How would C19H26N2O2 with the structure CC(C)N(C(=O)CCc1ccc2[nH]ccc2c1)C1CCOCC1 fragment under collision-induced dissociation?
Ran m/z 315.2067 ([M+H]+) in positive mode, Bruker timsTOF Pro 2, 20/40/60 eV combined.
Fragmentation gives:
Mass|INTENSITY [%]
103.0550|3.4
130.0661|100.0
144.0817|3.5
144.1391|28.6
171.0927|2.9
172.0770|20.8
231.1502|3.2
315.2073|42.4
